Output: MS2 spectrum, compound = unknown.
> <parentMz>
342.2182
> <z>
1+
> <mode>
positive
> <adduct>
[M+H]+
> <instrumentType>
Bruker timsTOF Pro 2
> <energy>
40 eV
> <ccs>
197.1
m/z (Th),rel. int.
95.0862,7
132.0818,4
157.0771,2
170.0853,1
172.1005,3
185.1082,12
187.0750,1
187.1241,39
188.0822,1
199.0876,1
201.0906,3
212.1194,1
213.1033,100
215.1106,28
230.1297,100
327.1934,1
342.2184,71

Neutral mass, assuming [M+H]+: 342.2182 - 1.0073 = 341.2109 Da.
Of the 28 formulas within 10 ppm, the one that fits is C20H27N3O2 (+1.7 ppm, RDBE 9).
Interpreting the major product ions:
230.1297 C13H16N3O+, loss of C7H12O
213.1033 C13H13N2O+, loss of C7H15NO
187.1241 C12H15N2+, loss of C8H13NO2
185.1082 C12H13N2+, loss of C8H15NO2
95.0862 C7H11+, loss of C13H17N3O2
Fragment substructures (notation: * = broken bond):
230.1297 *NC(=O)c1ccc2nc(CC)c(CC)nc2c1
213.1033 *C(=O)c1ccc2nc(CC)c(CC)nc2c1
187.1241 *c1ccc2nc(CC)c(CC)nc2c1
185.1082 *c1ccc2nc(CC)c(CC)nc2c1
The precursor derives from 2,3-diethyl-N-[(1s,4s)-4-(hydroxymethyl)cyclohexyl]quinoxaline-6-carboxamide (C20H27N3O2), SMILES CCc1nc2ccc(C(=O)NC3CCC(CO)CC3)cc2nc1CC.
